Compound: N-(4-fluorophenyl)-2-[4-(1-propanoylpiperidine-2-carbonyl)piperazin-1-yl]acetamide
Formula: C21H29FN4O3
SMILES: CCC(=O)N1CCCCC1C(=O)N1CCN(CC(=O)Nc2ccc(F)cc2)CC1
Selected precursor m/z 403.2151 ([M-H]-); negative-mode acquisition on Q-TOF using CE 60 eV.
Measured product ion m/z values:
MZ=82.0307, intensity=20
MZ=90.0354, intensity=3, id=C6H4N-
MZ=110.0420, intensity=100, id=C6H5FN-
MZ=125.0724, intensity=3, id=C6H9N2O-
MZ=127.0878, intensity=34, id=C6H11N2O-
MZ=136.0570, intensity=2, id=C8H7FN-
MZ=150.0366, intensity=3, id=C8H5FNO-
MZ=153.1004, intensity=2
MZ=166.0872, intensity=12, id=C9H12NO2-
MZ=193.0789, intensity=3, id=C10H10FN2O-
MZ=210.1610, intensity=8, id=C11H20N3O-
MZ=236.1198, intensity=10, id=C15H14N3-
CCS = 191.2
